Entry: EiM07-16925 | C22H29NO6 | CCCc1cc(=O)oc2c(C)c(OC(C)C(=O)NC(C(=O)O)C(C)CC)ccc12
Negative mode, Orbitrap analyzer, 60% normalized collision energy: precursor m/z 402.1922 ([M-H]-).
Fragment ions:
[160.052,73] [C10H8O2-] [188.047,178] [C11H8O3-] [217.086,999] [C13H13O3-]
